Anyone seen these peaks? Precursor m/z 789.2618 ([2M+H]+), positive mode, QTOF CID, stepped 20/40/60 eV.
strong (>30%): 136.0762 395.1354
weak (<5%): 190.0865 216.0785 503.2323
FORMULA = C20H18N4O5
FRAGMENTS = 395.1354 C20H19N4O5+; 136.0762 C8H10NO+
SMILES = C1C(=O)N(c2ccc(OC)cc2)CC1C(=O)Nc1ccc(-c2noc(=O)[nH]2)cc1
